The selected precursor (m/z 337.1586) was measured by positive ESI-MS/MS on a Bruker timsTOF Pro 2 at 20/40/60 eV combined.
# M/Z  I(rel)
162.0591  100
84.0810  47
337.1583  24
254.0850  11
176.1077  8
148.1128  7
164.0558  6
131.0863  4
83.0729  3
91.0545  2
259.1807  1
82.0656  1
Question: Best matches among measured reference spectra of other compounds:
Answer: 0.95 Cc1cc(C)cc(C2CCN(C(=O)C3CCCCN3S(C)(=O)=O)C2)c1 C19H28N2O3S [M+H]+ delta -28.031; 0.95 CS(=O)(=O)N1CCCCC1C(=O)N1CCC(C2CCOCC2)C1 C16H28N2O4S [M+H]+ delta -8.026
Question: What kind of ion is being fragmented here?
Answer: [M+H]+
Question: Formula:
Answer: C17H24N2O3S
Question: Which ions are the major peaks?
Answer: 176.1077 C11H14NO+; 162.0591 C6H12NO2S+; 148.1128 C10H14N+; 131.0863 C10H11+; 84.0810 C5H10N+
Question: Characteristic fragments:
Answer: 84.0810 = tetrahydropyridinium (piperidine type)
Question: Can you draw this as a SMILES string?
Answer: CS(=O)(=O)N1CCCCC1C(=O)N1CCC(c2ccccc2)C1
Question: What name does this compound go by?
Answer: 1-methanesulfonyl-2-(3-phenylpyrrolidine-1-carbonyl)piperidine
